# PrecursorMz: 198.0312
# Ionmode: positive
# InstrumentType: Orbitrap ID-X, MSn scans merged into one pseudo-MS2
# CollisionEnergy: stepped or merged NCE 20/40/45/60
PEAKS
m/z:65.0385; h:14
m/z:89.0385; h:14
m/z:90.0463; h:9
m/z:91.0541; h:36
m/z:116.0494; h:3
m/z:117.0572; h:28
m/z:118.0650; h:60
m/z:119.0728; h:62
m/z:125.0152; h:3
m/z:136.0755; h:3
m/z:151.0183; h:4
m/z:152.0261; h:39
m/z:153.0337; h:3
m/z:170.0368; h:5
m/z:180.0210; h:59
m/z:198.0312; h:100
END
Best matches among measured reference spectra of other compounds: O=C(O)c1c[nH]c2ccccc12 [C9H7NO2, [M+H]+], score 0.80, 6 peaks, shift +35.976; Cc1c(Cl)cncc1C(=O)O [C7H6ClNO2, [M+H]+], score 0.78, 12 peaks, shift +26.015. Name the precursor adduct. [M+H]+. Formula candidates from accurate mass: C8H8NO3P (-1.3 ppm), C4H9Cl2N5 (+2.1 ppm), C9H8ClNO2 (-2.2 ppm), C5H6F3N3S (+2.4 ppm); 5 CHNOPSFCl formulas within 5 ppm. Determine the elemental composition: C9H8ClNO2. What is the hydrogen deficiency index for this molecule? 6. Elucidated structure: O=C(O)c1cc2c(cc1Cl)NCC2.
